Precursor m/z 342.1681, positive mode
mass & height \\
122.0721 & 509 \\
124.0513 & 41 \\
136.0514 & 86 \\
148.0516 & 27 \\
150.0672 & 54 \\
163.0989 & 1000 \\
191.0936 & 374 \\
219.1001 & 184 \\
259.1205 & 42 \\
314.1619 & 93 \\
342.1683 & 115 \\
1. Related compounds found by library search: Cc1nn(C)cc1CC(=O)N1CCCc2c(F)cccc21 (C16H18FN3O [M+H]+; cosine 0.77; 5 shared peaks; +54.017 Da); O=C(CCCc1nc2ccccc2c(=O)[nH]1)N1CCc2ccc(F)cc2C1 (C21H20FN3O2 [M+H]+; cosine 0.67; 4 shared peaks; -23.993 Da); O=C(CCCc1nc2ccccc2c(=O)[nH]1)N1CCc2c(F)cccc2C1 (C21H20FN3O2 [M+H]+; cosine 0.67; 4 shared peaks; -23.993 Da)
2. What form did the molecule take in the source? [M+H]+
3. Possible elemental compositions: C14H32NO2PS2 (-1.1 ppm), C16H19N7O2 (+2.3 ppm), C12H24FN3O7 (+2.9 ppm), C16H27N3OS2 (+3.7 ppm), C9H24FN9S2 (+8.2 ppm); 44 CHNOPSFCl formulas within 10 ppm
4. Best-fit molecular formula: C16H19N7O2
5. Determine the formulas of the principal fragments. 219.1001 C9H11N6O+, 136.0514 C6H6N3O+, 122.0721 C6H8N3+
6. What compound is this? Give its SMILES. COc1ccccc1NC(=O)c1c(C)n[nH]c1NCc1cnnn1C
7. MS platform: Bruker timsTOF Pro 2
8. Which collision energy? 20 eV
9. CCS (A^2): 189.2
